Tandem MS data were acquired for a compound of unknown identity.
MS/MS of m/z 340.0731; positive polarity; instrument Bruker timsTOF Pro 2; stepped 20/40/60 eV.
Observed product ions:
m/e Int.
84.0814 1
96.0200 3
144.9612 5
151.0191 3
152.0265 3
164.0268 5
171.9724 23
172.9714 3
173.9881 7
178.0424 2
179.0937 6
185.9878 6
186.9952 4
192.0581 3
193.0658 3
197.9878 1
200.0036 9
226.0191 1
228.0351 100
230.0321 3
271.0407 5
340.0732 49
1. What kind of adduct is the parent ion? [M+H]+
2. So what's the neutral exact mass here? 339.0654
3. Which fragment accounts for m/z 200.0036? C9H8Cl2N+
4. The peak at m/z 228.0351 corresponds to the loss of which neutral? C3H4N4O
5. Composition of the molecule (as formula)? C14H15Cl2N5O
6. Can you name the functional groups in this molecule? amide; aniline nitrogen; benzene ring; piperidine; aryl chloride
7. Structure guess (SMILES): O=C(NC1CCCN(c2ccc(Cl)cc2Cl)C1)c1nc[nH]n1
8. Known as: N-[1-(2,4-dichlorophenyl)piperidin-3-yl]-1H-1,2,4-triazole-3-carboxamide
